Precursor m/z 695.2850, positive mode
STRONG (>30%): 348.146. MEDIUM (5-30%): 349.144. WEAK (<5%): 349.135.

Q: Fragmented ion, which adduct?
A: [2M+H]+
Q: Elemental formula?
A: C19H17N5O2
Q: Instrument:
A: Bruker timsTOF Pro 2
Q: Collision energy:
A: 40 eV
Q: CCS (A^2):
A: 278.2
